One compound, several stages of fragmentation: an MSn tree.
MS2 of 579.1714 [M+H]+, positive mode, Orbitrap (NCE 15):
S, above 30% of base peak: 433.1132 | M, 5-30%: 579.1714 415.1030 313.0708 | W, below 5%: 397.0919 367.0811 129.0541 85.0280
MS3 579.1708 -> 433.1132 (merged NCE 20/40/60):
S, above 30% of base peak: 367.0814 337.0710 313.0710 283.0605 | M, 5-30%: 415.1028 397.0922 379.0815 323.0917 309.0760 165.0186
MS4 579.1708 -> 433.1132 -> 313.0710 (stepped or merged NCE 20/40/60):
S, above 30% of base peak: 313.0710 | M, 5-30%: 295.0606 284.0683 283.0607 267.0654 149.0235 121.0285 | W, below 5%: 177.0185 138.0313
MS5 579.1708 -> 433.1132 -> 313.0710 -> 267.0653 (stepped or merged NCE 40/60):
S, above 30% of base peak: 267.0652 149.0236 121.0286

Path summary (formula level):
C27H31O14+ -(C6H10O4)-> C21H21O10+ -(C4H8O4)-> C17H13O6+ -(CH2O2)-> C16H11O4+
Question: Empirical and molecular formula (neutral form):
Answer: C27H30O14
Question: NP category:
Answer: Shikimates and Phenylpropanoids / Flavonoids
Question: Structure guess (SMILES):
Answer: CC1OC(OC2C(c3c(O)cc4oc(-c5ccc(O)cc5)cc(=O)c4c3O)OC(CO)C(O)C2O)C(O)C(O)C1O
Question: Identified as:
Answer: isovitexin 2''-O-rhamnoside
